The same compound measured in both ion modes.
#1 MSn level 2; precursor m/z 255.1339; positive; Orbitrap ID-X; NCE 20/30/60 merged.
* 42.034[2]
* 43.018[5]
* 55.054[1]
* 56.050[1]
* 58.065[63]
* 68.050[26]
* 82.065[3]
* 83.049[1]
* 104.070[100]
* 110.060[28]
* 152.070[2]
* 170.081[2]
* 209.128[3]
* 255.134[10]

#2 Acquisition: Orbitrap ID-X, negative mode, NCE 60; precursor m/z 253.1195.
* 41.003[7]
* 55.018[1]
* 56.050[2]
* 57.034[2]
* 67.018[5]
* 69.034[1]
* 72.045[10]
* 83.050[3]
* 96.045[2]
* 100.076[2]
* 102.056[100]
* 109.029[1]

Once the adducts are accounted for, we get 254.1266 from 255.1339 as [M+H]+, 254.1268 from 253.1195 as [M-H]-.
Formula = C12H18N2O4
Fragments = from the [M+H]+ precursor, 110.060 C6H8NO+; 104.070 C4H10NO2+; 68.050 C4H6N+; 58.065 C3H8N+; 43.018 C2H3O+
Smiles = Cc1noc(C)c1CCC(=O)N(C)C(C)C(=O)O
